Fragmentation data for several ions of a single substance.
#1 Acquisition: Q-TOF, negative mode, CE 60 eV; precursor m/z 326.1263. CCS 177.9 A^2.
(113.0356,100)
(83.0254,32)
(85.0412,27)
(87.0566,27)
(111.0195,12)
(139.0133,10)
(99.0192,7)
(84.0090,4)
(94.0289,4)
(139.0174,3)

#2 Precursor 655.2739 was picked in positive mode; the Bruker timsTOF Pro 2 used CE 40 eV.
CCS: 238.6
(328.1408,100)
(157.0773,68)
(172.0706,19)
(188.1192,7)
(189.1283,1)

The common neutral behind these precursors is 327.1336 from 326.1263 as [M-H]-, 327.1333 from 655.2739 as [2M+H]+.
FORMULA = C16H17N5O3
FRAGMENTS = from the [M-H]- precursor, 113.0356 C4H5N2O2-; 111.0195 C4H3N2O2-; 87.0566 C3H7N2O-; 85.0412 C3H5N2O-; 83.0254 C3H3N2O-
SMILES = CN(Cc1cc(-c2ccccc2)[nH]n1)C(=O)CN1C(=O)CNC1=O
